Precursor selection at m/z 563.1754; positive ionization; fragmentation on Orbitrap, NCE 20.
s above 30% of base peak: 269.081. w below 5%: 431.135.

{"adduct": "[M+H]+", "formula": "C27H30O13", "fragments": "431.135 C22H23O9+; 269.081 C16H13O4+", "np_class": "Shikimates and Phenylpropanoids; Isoflavonoids", "smiles": "COc1ccc(-c2coc3cc(OC4OC(COC5OCC(O)(CO)C5O)C(O)C(O)C4O)ccc3c2=O)cc1", "name": "4'-Methoxy-7-[6-O-D-apio-beta-D-furanosyl-beta-D-glucopyranosyloxy]isoflavone", "reported_from": "Glycosmis pentaphylla"}
